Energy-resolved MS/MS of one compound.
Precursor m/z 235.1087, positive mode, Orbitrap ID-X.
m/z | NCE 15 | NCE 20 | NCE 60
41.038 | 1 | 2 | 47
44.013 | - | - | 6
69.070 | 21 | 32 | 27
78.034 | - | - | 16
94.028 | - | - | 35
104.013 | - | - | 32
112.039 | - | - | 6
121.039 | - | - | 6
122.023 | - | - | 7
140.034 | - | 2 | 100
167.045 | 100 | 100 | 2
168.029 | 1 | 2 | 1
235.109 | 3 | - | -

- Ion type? [M+H]+
- Fragmentation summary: 167.045 C7H7N2O3+, 104.013 C6H2NO+, 94.028 C5H4NO+, 78.034 C5H4N+, 69.070 C5H9+, 41.038 C3H5+
- Assigned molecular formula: C12H14N2O3
- Give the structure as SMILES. c1ccc(C(=O)NC2(C)CCC2)nc1C(=O)O
